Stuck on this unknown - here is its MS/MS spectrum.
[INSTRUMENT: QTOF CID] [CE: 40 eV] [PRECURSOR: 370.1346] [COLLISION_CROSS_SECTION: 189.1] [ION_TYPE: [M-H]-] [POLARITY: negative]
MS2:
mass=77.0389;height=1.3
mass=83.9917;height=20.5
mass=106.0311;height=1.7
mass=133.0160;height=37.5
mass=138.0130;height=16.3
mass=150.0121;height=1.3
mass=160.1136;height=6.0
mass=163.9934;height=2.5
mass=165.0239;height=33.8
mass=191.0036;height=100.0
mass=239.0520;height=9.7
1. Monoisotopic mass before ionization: 371.1416
2. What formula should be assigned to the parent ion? C18H20N5O2S-
3. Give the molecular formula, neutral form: C18H21N5O2S
4. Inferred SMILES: CCC(O)CN(Cc1ccccc1)C(=O)Nc1c[nH]nc1-c1nccs1
5. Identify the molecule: 1-benzyl-1-(2-hydroxybutyl)-3-[3-(1,3-thiazol-2-yl)-1H-pyrazol-4-yl]urea
